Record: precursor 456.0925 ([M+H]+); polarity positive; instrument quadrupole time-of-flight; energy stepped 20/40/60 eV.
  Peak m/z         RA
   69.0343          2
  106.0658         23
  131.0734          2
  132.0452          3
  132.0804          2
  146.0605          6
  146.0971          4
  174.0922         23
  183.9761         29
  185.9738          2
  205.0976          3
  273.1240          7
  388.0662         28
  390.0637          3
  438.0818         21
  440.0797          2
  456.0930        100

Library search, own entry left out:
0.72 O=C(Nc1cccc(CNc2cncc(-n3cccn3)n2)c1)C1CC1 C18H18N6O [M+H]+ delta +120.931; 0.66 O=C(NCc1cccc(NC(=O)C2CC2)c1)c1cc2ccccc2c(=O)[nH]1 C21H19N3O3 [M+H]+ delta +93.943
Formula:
C22H22BrN3O3
Which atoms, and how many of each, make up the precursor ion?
C22H23BrN3O3+
Annotated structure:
O=C(NCc1cccc(NC(=O)C2CC2)c1)C1CC(=O)N(c2ccc(Br)cc2)C1
